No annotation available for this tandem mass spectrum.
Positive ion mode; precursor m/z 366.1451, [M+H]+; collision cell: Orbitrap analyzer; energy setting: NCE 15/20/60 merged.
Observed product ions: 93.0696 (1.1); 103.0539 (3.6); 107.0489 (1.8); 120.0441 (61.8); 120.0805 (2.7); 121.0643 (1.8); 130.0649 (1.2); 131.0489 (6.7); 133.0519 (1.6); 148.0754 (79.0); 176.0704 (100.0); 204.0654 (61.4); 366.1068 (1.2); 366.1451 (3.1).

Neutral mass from [M+H]+: 366.1451 - 1.0073 = 365.1378 Da.
Candidates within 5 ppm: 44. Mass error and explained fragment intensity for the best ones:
C20H19N3O4 +0.7 ppm, 100%
C13H19N9O2S -1.1 ppm, 100%
C10H17F2N9O4 +1.8 ppm, 100%
Tie-break: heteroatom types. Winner C20H19N3O4 (+0.7 ppm, RDBE 13); runner-up C13H19N9O2S needs more element kinds.
Fragment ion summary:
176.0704 C10H10NO2+, loss of C10H10N2O2
148.0754 C9H10NO+, loss of C11H10N2O3
131.0489 C9H7O+, loss of C11H13N3O3
120.0441 C7H6NO+, loss of C13H14N2O3
103.0539 C8H7+, loss of C12H13N3O4
Give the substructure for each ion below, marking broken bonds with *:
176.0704 *CN1C(=O)C(C)Oc2ccccc21
Structure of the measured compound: 4-{[3-(2-ETHOXYPHENYL)-1,2,4-OXADIAZOL-5-YL]METHYL}-2-METHYL-3,4-DIHYDRO-2H-1,4-BENZOXAZIN-3-ONE, C20H19N3O4, CCOc1ccccc1-c1noc(CN2C(=O)C(C)Oc3ccccc32)n1.
